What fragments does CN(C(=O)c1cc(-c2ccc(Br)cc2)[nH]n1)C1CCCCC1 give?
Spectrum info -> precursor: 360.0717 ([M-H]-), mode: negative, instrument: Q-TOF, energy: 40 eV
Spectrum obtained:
78.9179	20 Br-
143.1077	3
185.1179	4
197.0584	3 C11H7N3O-
220.9717	44 C9H6BrN2-
277.9930	41 C11H9BrN3O-
360.0712	100 C17H19BrN3O-
